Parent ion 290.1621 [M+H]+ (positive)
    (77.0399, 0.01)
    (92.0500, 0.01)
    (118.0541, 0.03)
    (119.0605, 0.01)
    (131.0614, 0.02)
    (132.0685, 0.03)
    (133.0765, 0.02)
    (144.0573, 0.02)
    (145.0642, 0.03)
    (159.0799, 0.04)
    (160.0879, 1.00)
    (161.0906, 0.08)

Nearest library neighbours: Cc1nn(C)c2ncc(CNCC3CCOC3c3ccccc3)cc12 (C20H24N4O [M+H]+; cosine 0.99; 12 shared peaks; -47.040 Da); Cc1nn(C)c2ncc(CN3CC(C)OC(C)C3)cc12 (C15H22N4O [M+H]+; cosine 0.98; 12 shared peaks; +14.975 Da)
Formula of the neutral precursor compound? C14H19N5O2
Which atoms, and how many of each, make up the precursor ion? C14H20N5O2+
Exercise: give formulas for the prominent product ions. 160.0879 C9H10N3+
What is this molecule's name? 4-({1,3-dimethyl-1H-pyrazolo[3,4-b]pyridin-5-yl}methyl)morpholine-2-carboxamide
Annotated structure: Cc1nn(C)c2ncc(CN3CCOC(C(N)=O)C3)cc12
Instrument: Bruker timsTOF Pro 2
CE: 20/40/60 eV combined
